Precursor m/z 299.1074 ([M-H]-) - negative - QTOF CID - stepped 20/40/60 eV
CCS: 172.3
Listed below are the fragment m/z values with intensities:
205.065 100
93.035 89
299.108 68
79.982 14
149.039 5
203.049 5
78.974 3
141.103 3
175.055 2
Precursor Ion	C13H19N2O4S-
Formula	C13H20N2O4S
Rdbe	5
Smiles	NS(=O)(=O)C1CCN(CC(O)COc2ccccc2)C1
